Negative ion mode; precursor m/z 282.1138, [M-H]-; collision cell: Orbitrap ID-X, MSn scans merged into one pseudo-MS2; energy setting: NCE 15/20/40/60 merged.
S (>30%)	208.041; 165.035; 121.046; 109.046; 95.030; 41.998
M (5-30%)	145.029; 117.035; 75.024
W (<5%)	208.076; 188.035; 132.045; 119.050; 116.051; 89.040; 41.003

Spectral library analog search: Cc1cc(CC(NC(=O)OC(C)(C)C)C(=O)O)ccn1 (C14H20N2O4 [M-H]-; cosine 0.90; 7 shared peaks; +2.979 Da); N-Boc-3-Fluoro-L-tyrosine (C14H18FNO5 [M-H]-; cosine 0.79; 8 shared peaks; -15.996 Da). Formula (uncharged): C14H18FNO4. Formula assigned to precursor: C14H17FNO4-. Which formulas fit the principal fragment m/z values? 165.035 C9H6FO2-, 145.029 C9H5O2-, 121.046 C8H6F-, 117.035 C8H5O-, 109.046 C7H6F-, 95.030 C6H4F-, 75.024 C6H3-, 41.998 CNO-. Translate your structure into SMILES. CC(C)(C)OC(=O)NC(Cc1ccccc1F)C(=O)O.
